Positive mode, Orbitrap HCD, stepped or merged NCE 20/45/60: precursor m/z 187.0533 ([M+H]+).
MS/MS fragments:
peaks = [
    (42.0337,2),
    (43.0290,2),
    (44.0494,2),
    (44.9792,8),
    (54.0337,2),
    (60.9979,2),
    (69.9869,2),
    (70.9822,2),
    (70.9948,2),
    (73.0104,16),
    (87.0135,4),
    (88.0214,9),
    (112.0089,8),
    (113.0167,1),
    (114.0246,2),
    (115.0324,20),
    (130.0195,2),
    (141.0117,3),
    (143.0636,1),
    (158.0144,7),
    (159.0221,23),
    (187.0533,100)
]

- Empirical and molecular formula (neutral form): C7H10N2O2S
- Which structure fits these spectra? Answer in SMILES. N(CC)c1nc(C)c(C(=O)O)s1
